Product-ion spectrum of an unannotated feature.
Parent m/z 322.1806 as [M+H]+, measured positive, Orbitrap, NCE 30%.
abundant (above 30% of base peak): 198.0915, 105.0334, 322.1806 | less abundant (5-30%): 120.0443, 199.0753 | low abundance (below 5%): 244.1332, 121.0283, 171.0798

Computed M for [M+H]+: 322.1806 - 1.0073 = 321.1733
13 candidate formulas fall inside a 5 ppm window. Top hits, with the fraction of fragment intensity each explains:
C12H25FN5O2P +1.0 ppm, 61%
C21H23NO2 +1.4 ppm, 99%
C11H21F2N7O2 +2.6 ppm, 61%
C16H24ClN5 +4.0 ppm, 56%
C11H24FN7OS -4.3 ppm, 56%
Given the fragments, C21H23NO2 is the most plausible formula (+1.4 ppm; RDBE 11).
Can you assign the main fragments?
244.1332 C15H18NO2+, loss of benzene (C6H6)
199.0753 C13H11O2+, loss of C8H13N
198.0915 C13H12NO+, loss of C8H12O
120.0443 C7H6NO+, loss of C14H18O
105.0334 C7H5O+, loss of C14H19NO; benzoyl
Answer: C21H23NO2, O=C(CCC1CCCC1)Nc1ccc(C(=O)c2ccccc2)cc1
